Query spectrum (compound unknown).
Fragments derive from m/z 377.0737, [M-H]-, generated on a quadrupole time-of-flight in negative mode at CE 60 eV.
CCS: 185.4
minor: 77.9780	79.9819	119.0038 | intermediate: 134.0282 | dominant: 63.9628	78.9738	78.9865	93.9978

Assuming [M-H]-, subtracting the adduct gives 377.0737 + 1.0073 = 378.0810 Da for the neutral.
Mass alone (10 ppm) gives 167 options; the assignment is C18H19ClN2O3S, error +1.3 ppm, RDBE 10.
Taking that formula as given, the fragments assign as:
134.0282 C4H8NO2S-, loss of C14H10ClNO
93.9978 CH4NO2S-, loss of C17H14ClNO
78.9865 CH3O2S-, loss of C17H15ClN2O
78.9738 HNO2S-, loss of C18H17ClNO
63.9628 O2S-, loss of C18H18ClN2O
Pretty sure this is c1(-c2ccccc2)ccc(Cl)c(C(=O)N2CCC(NS(C)(=O)=O)C2)c1 - formula checks out as C18H19ClN2O3S.
